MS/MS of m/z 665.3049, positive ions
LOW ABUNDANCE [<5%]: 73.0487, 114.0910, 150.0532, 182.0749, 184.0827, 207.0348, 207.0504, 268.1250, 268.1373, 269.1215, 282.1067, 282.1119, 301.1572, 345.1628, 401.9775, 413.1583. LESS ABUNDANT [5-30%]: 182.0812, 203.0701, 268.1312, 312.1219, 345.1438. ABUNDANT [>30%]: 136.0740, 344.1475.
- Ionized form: [2M+Na]+
- Deduce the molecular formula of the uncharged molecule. C17H23NO5
- SMILES: COCC1(C(=O)O)CCCN1C(=O)CCc1ccccc1OC
- Name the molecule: 2-(methoxymethyl)-1-[3-(2-methoxyphenyl)propanoyl]pyrrolidine-2-carboxylic acid
- MS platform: Bruker timsTOF Pro 2
- CE: 60 eV
- Collision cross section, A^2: 237.8
